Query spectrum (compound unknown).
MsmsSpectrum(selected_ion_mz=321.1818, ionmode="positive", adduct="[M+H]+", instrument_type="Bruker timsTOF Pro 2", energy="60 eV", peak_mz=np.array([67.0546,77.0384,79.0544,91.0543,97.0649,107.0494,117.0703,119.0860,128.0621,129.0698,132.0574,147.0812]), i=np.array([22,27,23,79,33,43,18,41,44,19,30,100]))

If [M+H]+ is correct, the neutral compound is 321.1818 - 1.0073 = 320.1745 Da.
27 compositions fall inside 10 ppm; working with C17H24N2O4 (+2.9 ppm; RDBE 7).
Sub-formulas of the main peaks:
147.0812 C10H11O+, loss of C7H14N2O3
132.0574 C9H8O+, loss of C8H17N2O3
128.0621 C10H8+, loss of C7H17N2O4
119.0860 C9H11+, loss of C8H14N2O4
107.0494 C7H7O+, loss of C10H18N2O3; hydroxybenzyl
97.0649 C6H9O+, loss of C11H16N2O3
91.0543 C7H7+, loss of C10H18N2O4; benzyl/tropylium
79.0544 C6H7+, loss of C11H18N2O4
77.0384 C6H5+, loss of C11H20N2O4; phenyl
For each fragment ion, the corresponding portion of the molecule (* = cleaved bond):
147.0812 *CCc1ccc2c(c1)CCO2
132.0574 *Cc1ccc2c(c1)CCO2
97.0649 *CC1(C*)CCOC1
Identified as 1-[2-(2,3-dihydro-1-benzofuran-5-yl)ethyl]-3-{[3-(hydroxymethyl)oxolan-3-yl]methyl}urea (C17H24N2O4); SMILES: O=C(NCCc1ccc2c(c1)CCO2)NCC1(CO)CCOC1
